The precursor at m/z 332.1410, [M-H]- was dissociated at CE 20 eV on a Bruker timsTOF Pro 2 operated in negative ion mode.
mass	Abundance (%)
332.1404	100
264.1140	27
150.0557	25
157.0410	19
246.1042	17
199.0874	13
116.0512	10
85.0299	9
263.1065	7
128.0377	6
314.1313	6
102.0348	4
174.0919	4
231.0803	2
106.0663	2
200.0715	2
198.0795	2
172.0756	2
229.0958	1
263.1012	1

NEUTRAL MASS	333.1477
PRECURSOR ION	C20H18N3O2-
FRAGMENTS	264.1140 C16H14N3O-; 246.1042 C16H12N3-; 199.0874 C12H11N2O-; 157.0410 C9H5N2O-; 116.0512 C8H6N-
FORMULA	C20H19N3O2
RDBE	13
GROUPS	amide; nitrile; benzene ring
SMILES	CN(C(=O)C1CC1)c1ccccc1C(=O)NCc1ccc(C#N)cc1
